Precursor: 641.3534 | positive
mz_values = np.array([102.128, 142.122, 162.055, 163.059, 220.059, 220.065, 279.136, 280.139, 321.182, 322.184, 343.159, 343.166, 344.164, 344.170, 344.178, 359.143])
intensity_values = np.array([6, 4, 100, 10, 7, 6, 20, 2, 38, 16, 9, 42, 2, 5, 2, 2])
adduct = [2M+H]+
neutral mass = 320.1736
formula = C17H24N2O4
fragments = 321.182 C17H25N2O4+; 279.136 C14H19N2O4+; 220.059 C11H10NO4+; 162.055 C9H8NO2+; 102.128 C6H16N+
smiles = CC(=O)Nc1cccc(C(=O)OCC(=O)N(C(C)C)C(C)C)c1
instrument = Bruker timsTOF Pro 2
collision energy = 40 eV
ccs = 251.4
